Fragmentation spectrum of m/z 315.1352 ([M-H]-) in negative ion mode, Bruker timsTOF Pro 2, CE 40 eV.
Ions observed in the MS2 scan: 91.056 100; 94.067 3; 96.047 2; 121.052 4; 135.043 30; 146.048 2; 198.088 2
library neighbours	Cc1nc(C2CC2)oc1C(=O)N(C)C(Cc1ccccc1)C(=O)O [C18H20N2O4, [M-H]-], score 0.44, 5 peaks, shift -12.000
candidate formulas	C17H20N2O4 (+0.5 ppm), C12H23F3N2O2S (-2.4 ppm), C14H27ClF2OS (-4.6 ppm), C12H20F4N2O3 (+4.7 ppm); 47 CHNOPSFCl formulas within 10 ppm
formula	C17H20N2O4
fragments	135.043 C8H7O2-; 94.067 C6H8N-; 91.056 C7H7-
smiles	CCC(NC(=O)Cc1ccc(C(=O)O)cc1)c1c(C)noc1C
